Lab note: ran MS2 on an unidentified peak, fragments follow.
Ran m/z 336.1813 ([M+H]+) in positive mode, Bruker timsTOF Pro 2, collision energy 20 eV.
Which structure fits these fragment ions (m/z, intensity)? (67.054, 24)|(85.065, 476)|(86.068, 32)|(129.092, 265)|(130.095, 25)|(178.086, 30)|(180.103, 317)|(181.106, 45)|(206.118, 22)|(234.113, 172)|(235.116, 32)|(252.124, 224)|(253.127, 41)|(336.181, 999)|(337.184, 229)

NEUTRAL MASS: 335.1733
FORMULA: C18H25NO5
RDBE: 7
SMILES: C1CCC(COC(C)C(=O)N(C)CC2COc3ccccc3O2)O1
